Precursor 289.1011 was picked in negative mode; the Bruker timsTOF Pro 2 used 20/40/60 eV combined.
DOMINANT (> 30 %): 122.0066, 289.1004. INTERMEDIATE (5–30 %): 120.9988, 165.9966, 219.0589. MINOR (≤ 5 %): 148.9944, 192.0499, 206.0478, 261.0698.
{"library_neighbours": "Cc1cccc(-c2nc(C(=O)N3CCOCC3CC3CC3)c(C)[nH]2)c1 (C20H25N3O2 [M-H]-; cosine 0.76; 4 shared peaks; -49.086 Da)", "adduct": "[M-H]-", "candidate_formulas": "C15H18N2O2S (-1.8 ppm), C20H15FO (-8.0 ppm), C14H23ClO2S (-8.1 ppm), C11H19F4O2P (+8.6 ppm); 40 CHNOPSFCl formulas within 10 ppm", "formula": "C15H18N2O2S", "precursor_ion": "C15H17N2O2S-", "smiles": "CC1CN(C(=O)c2cc3sccc3[nH]2)CC2(CCC2)O1"}
